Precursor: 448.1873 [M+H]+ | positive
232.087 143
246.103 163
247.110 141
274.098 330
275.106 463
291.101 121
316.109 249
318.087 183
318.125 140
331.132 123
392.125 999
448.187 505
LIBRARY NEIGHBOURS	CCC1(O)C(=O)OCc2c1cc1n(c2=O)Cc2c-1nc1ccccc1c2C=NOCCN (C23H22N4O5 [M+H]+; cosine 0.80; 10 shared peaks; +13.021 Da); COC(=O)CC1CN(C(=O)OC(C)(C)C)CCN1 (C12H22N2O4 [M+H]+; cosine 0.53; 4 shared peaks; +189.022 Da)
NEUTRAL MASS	447.1794
CANDIDATE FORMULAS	C25H31ClFNOS (+0.3 ppm), C19H31Cl2N5O3 (-0.8 ppm), C25H25N3O5 (+1.3 ppm), C15H31FN3O9P (+4.1 ppm); 89 CHNOPSFCl formulas within 5 ppm
FORMULA	C25H25N3O5
NEUTRAL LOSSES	C4H8 (butene) to 392.125
CLASS	Alkaloids and derivatives > Camptothecins
SMILES	c1c2c(c(=O)n3c1-c1nc4ccccc4c(C=NOC(C)(C)C)c1C3)COC(=O)C2(O)CC
NAME	Gimatecan
INSTRUMENT	Orbitrap ID-X
COLLISION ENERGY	NCE 20/30/60 merged
